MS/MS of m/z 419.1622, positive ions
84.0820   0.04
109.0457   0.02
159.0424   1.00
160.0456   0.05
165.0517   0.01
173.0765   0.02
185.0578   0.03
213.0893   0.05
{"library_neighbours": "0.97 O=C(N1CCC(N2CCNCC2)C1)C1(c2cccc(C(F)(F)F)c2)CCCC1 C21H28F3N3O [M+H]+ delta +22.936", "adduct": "[M+H]+", "formula": "C19H25F3N2O3S", "fragments": "213.0893 C12H12F3+; 159.0424 C8H6F3+; 84.0820 C5H10N+", "diagnostic_ions": "84.0820 = tetrahydropyridinium (piperidine type)", "rdbe": "7", "name": "N-(1-{1-[3-(trifluoromethyl)phenyl]cyclopentanecarbonyl}piperidin-3-yl)methanesulfonamide", "smiles": "CS(=O)(=O)NC1CCCN(C(=O)C2(c3cccc(C(F)(F)F)c3)CCCC2)C1", "instrument": "Bruker timsTOF Pro 2", "collision_energy": "60 eV", "ccs": "185.7"}
